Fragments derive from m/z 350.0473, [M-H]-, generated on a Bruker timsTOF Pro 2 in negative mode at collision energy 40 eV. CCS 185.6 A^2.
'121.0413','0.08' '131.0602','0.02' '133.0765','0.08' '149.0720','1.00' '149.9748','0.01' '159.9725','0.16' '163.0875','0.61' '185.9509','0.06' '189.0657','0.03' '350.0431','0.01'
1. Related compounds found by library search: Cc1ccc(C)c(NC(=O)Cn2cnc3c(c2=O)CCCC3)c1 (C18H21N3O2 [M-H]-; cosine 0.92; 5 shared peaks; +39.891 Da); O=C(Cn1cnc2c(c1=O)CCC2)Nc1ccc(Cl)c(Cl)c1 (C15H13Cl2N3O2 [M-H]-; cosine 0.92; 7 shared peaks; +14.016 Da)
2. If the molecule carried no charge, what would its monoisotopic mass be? 351.0541
3. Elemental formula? C16H15Cl2N3O2
4. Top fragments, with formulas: 189.0657 C10H9N2O2-, 185.9509 C7H2Cl2NO-, 163.0875 C9H11N2O-, 159.9725 C6H4Cl2N-, 149.0720 C8H9N2O-, 133.0765 C8H9N2-, 121.0413 C6H5N2O-
5. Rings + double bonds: 10
6. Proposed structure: O=C(Cn1cnc2c(c1=O)CCCC2)Nc1ccc(Cl)c(Cl)c1
